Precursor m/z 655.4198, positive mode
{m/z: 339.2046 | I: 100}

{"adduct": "[2M+Na]+", "neutral_mass": "316.2151", "formula": "C19H28N2O2", "instrument": "Bruker timsTOF Pro 2", "collision_energy": "40 eV", "ccs": "243.1"}
